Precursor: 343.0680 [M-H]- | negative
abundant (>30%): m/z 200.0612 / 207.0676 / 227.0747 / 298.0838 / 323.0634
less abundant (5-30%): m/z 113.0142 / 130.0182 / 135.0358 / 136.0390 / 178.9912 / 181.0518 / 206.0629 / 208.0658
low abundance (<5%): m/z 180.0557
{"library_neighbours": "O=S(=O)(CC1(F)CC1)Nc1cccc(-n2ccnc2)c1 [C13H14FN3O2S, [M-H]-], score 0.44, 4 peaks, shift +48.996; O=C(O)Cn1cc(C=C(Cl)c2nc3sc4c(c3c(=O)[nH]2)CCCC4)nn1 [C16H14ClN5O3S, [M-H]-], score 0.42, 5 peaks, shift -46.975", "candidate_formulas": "C13H14F2N4O3S (-0.6 ppm), C9H16F4O9 (+6.5 ppm), C13H14F6N2S (-8.5 ppm), C21H13FN2S (-8.9 ppm); 112 CHNOPSFCl formulas within 10 ppm", "formula": "C13H14F2N4O3S", "smiles": "COC1CC(c2ncn[nH]2)N(S(=O)(=O)c2cccc(F)c2F)C1", "instrument": "Bruker timsTOF Pro 2", "collision_energy": "stepped 20/40/60 eV", "ccs": "238.8"}
